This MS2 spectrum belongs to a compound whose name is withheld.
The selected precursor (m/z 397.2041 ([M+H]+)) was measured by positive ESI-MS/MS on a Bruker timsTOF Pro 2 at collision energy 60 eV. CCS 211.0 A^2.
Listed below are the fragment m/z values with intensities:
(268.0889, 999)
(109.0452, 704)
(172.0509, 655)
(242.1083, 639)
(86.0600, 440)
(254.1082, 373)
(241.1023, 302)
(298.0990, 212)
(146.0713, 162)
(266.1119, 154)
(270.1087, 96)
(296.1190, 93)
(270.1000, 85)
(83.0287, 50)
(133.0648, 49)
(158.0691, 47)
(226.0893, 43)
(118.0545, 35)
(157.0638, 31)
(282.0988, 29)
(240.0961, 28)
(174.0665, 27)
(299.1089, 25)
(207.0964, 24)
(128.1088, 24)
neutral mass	396.1962
precursor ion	C22H26FN4O2+
fragments	268.0889 C15H11FN3O+, 172.0509 C9H6N3O+, 109.0452 C7H6F+
formula	C22H25FN4O2
rdbe	12
name	N-{2-[(2-fluorophenyl)methyl]-1H-1,3-benzodiazol-5-yl}-4-(propan-2-yl)morpholine-2-carboxamide
smiles	CC(C)N1CCOC(C(=O)Nc2ccc3[nH]c(Cc4ccccc4F)nc3c2)C1
